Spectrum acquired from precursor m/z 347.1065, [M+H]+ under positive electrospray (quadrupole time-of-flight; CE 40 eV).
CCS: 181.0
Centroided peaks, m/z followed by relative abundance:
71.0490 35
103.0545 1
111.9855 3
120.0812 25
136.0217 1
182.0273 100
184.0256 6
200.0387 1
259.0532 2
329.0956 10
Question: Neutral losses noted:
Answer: H2O (water) to 329.0956
Question: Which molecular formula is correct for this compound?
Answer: C17H18N2O4S
Question: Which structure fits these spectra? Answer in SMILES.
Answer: CC(C(=O)O)c1ccc(NC(=O)c2csc(C3CCCO3)n2)cc1
